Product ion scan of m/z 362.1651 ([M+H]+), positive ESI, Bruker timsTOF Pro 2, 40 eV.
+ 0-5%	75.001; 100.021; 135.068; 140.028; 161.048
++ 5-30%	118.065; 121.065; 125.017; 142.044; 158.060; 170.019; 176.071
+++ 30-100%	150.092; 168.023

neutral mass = 361.1572
precursor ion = C17H24N5O2S+
fragments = 176.071 C10H10NO2+, 168.023 C6H6N3OS+, 158.060 C10H8NO+, 150.092 C9H12NO+, 142.044 C5H8N3S+, 125.017 C5H5N2S+, 121.065 C8H9O+, 118.065 C8H8N+
formula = C17H23N5O2S
rdbe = 9
groups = methoxy; tertiary amine; urea; benzene ring
smiles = COc1ccc(C(CNC(=O)Nc2nnc(C3CC3)s2)N(C)C)cc1
